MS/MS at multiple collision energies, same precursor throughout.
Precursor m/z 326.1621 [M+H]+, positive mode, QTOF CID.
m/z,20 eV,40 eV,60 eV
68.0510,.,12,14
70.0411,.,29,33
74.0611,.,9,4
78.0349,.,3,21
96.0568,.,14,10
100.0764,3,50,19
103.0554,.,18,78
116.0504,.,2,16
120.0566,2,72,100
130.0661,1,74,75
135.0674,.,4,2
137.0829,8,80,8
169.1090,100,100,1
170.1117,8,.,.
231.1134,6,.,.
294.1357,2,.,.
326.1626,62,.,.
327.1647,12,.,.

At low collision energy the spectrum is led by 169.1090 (C7H13N4O+); at high energy, 120.0566 (C6H6N3+) takes over.
{"fragments": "169.1090 C7H13N4O+, 137.0829 C6H9N4+, 130.0661 C9H8N+, 120.0566 C6H6N3+, 116.0504 C8H6N+, 103.0554 C8H7+, 100.0764 C5H10NO+, 96.0568 C4H6N3+", "formula": "C17H19N5O2", "smiles": "C1(OC)CC(c2ncn[nH]2)N(C(=O)CCc2ccc(C#N)cc2)C1"}
